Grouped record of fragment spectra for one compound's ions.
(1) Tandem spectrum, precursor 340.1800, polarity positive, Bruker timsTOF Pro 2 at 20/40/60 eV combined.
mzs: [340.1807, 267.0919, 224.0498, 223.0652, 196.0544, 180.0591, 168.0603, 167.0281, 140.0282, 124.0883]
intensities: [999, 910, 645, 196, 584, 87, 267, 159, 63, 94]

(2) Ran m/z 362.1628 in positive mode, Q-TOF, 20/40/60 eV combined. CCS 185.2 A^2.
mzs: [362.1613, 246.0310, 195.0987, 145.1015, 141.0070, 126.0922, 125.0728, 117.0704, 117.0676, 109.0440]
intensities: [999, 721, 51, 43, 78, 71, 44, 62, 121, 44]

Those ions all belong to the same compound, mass 339.1727 from 340.1800 as [M+H]+; 339.1736 from 362.1628 as [M+Na]+.
Formula: C15H25N5O2S
Fragments: from the [M+Na]+ precursor, 246.0310 C9H9N3NaO2S+, 126.0922 C7H12NO+
Smiles: CCN(CC)CCNC(=O)Cc1csc(N2CCCNC2=O)n1
